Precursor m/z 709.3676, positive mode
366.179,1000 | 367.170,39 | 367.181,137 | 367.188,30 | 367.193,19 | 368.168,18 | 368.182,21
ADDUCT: [2M+Na]+
FORMULA: C19H25N3O3
INSTRUMENT: Bruker timsTOF Pro 2
COLLISION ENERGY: 60 eV
CCS: 272.5
